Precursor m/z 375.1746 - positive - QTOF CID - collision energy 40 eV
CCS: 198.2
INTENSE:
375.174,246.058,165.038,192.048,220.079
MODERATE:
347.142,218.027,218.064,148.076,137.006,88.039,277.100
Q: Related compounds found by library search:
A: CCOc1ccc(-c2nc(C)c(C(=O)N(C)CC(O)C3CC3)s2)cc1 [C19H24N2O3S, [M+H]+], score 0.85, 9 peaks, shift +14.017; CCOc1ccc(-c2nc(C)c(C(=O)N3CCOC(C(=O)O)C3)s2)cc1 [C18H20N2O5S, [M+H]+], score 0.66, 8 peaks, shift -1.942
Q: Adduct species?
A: [M+H]+
Q: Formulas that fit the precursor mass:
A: C14H32Cl2N4OS (-0.2 ppm), C20H26N2O3S (+2.4 ppm), C19H25F3O4 (-8.5 ppm); 89 CHNOPSFCl formulas within 10 ppm
Q: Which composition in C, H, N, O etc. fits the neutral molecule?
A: C20H26N2O3S
Q: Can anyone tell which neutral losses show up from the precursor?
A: C2H4 (ethylene) to 347.142
Q: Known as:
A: 2-(4-ethoxyphenyl)-N-[(1-hydroxycyclopentyl)methyl]-N,4-dimethyl-1,3-thiazole-5-carboxamide
Q: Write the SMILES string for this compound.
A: c1cc(-c2nc(C)c(C(=O)N(C)CC3(O)CCCC3)s2)ccc1OCC
